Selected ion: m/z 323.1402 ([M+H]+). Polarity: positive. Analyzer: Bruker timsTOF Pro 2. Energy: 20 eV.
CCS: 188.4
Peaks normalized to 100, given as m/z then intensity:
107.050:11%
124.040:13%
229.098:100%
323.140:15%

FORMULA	C19H18N2O3
NAME	2,4-dimethyl-N-[4-(phenoxymethyl)phenyl]-1,3-oxazole-5-carboxamide
SMILES	N(C(=O)c1oc(C)nc1C)c1ccc(COc2ccccc2)cc1
